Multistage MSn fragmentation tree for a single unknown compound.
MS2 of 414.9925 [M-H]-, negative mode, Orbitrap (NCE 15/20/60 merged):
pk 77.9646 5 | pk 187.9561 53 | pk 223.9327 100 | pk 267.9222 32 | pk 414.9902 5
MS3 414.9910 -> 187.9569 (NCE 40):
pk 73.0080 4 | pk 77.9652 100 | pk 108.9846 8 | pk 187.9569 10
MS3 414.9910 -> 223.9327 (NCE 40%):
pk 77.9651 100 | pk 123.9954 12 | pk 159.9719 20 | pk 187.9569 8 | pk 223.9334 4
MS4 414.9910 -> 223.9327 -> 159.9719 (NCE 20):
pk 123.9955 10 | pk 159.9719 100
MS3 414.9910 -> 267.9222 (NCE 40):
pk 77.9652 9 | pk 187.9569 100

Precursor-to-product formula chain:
C16H13Cl2N2O5S- -(C10H10ClNO3)-> C6H3ClNO2S-
C16H13Cl2N2O5S- -(C9H9NO)-> C7H4Cl2NO4S-
formula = C16H14Cl2N2O5S
class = Benzene and substituted derivatives / Benzoic acids and derivatives
smiles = C(=O)(OCCNC(=O)c1ccccc1)c1cc(S(N)(=O)=O)c(Cl)cc1Cl
name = 2-(benzoylamino)ethyl 5-(aminosulfonyl)-2,4-dichlorobenzoate
